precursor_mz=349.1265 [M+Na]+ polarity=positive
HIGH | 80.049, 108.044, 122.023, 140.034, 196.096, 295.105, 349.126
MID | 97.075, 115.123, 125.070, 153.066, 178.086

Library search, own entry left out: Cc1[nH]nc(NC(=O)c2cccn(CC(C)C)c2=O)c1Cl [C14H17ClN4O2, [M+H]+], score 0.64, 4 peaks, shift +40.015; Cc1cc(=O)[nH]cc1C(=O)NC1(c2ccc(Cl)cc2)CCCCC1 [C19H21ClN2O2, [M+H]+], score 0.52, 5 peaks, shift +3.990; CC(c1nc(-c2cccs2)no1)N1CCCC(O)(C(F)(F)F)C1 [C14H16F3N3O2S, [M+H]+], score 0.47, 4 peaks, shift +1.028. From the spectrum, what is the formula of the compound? C17H18N4O3. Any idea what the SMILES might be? CC(C)Cn1cccc(-c2nc(Cn3ccccc3=O)no2)c1=O. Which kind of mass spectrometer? Orbitrap ID-X. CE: NCE 45.
